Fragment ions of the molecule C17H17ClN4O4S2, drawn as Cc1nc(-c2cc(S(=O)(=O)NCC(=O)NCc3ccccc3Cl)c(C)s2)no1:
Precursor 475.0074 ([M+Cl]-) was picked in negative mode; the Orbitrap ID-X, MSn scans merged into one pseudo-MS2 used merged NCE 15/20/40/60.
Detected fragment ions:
peak_mz | Relative | label
--- | --- | ---
41.0143 | 0.05 | CHN2-
41.9983 | 0.08 | CNO-
63.9621 | 0.05 | O2S-
83.0248 | 1.00 | C3H3N2O-
108.0454 | 0.03 | 
124.0223 | 0.07 | 
132.0563 | 0.03 | 
135.0021 | 0.05 | C6H3N2S-
137.0175 | 0.16 | C6H5N2S-
139.0334 | 0.03 | C6H7N2S-
150.9967 | 0.08 | 
151.0206 | 0.04 | 
153.0124 | 0.12 | 
166.0441 | 0.14 | 
195.0328 | 0.07 | C9H8ClN2O-
197.0483 | 0.20 | C9H10ClN2O-
291.0362 | 0.03 | 
333.0578 | 0.14 | 
397.0186 | 0.05 | 
439.0306 | 0.66 | C17H16ClN4O4S2-
